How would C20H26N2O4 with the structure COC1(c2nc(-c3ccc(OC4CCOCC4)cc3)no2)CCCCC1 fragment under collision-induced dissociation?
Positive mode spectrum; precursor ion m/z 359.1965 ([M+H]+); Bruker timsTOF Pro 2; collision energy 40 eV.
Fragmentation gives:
    mass:77.039, relInt:4, annotation:C6H5+
    mass:79.055, relInt:20, annotation:C6H7+
    mass:81.071, relInt:100, annotation:C6H9+
    mass:109.065, relInt:17
    mass:113.097, relInt:94, annotation:C7H13O+
    mass:133.040, relInt:7, annotation:C7H5N2O+
    mass:135.056, relInt:19, annotation:C7H7N2O+
    mass:161.035, relInt:16, annotation:C8H5N2O2+
    mass:219.114, relInt:13, annotation:C12H15N2O2+
    mass:243.113, relInt:21, annotation:C14H15N2O2+
    mass:245.093, relInt:10, annotation:C13H13N2O3+
    mass:327.171, relInt:2, annotation:C19H23N2O3+
Ion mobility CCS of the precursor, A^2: 197.7
